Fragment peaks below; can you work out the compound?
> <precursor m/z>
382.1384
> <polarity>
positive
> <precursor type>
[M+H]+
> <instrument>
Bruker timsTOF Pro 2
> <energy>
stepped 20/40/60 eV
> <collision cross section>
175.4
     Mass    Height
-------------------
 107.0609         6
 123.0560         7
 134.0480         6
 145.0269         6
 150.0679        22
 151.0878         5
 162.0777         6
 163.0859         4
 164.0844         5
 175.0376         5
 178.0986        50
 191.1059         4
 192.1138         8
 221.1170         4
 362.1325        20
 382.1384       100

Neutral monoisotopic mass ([M+H]+): 382.1384 - 1.0073 = 381.1311 Da
formula_candidates=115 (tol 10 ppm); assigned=C18H18F3N3O3; error=+2.9 ppm; rdbe=10
Annotated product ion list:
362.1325 C18H18F2N3O3+, loss of hydrogen fluoride (FH)
175.0376 C8H6F3O+, loss of C10H13N3O2
163.0859 C9H11N2O+, loss of C9H8F3NO2
162.0777 C9H10N2O+, loss of C9H9F3NO2
145.0269 C7H4F3+, loss of C11H15N3O3
107.0609 C6H7N2+, loss of C12H12F3NO3
Fragment-to-structure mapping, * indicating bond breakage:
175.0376 *COc1cccc(C(F)(F)F)c1
163.0859 *CCc1c(C*)ncn(CC)c1=O
162.0777 *CCc1c(C*)ncn(CC)c1=O
145.0269 *c1cccc(C(F)(F)F)c1
Everything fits CCn1cnc2c(c1=O)CCN(C(=O)COc1cccc(C(F)(F)F)c1)C2, a C18H18F3N3O3 molecule.
